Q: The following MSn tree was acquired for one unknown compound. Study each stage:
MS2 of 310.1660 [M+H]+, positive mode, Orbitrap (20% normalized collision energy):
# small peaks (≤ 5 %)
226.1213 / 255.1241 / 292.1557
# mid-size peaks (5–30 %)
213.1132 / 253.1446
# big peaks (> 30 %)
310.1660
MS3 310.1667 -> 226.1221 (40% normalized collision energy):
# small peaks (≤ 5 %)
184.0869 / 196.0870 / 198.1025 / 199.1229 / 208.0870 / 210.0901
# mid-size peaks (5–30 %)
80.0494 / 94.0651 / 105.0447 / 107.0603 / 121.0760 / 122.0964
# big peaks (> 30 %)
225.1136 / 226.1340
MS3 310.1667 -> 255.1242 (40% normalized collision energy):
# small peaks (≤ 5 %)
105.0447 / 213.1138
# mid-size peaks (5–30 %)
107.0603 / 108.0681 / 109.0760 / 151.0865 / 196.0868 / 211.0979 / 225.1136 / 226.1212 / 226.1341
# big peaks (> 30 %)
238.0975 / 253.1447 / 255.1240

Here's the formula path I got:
C17H20N5O+ -(C3H5N)-> C14H15N4O+
Formula	C17H19N5O
Smiles	CC1=NOC(CNc2nc(-c3cccnc3)nc3c2CCC3)C1
